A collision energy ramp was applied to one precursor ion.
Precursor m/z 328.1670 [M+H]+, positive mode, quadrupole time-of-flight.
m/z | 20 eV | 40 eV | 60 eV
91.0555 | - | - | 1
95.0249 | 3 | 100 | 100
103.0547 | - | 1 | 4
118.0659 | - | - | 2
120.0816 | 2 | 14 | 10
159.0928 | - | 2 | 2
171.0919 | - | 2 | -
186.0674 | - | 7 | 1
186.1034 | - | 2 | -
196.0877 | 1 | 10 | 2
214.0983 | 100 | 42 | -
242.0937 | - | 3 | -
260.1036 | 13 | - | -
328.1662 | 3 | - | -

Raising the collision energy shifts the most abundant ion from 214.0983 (C12H12N3O+) to 95.0249 (C4H3N2O+).
FRAGMENTS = 260.1036 C13H14N3O3+; 214.0983 C12H12N3O+; 120.0816 C8H10N+; 95.0249 C4H3N2O+
FORMULA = C18H21N3O3
SMILES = CC(C(=O)O)c1cccc(NC(=O)c2ccnn2C2CCCC2)c1
NAME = 2-[3-(1-cyclopentyl-1H-pyrazole-5-amido)phenyl]propanoic acid
